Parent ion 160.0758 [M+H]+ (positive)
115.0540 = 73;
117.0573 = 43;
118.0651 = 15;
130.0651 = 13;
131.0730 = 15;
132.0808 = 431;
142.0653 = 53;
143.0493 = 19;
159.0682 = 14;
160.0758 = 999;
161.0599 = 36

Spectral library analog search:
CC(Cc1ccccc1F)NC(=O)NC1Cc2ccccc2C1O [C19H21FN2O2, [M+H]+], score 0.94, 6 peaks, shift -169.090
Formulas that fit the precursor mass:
C10H9NO (+0.7 ppm)
Which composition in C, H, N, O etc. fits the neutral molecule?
C10H9NO
Identify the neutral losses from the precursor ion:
H2O (water) to 142.0653, CO (carbon monoxide) to 132.0808
Tentative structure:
Nc1cccc(-c2ccco2)c1
Name:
3-(furan-2-yl)aniline
Instrument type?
Orbitrap ID-X
Collision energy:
20% (normalized)
